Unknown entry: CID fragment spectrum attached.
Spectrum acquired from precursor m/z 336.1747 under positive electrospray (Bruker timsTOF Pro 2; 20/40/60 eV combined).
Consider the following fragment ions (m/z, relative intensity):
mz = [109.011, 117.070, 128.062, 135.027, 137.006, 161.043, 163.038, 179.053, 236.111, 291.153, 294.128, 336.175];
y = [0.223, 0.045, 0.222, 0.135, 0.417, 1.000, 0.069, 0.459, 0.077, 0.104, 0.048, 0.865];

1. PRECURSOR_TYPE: [M+H]+
2. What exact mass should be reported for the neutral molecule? 335.1667
3. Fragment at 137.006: C7H5OS+
4. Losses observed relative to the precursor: C3H6 (propene) to 294.128; CH3NO (formamide (or NH3 + CO)) to 291.153
5. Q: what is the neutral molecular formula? C17H25N3O2S
6. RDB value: 7
7. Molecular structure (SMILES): CC(C)Sc1ccccc1C(=O)N1CCCN(CC(N)=O)CC1
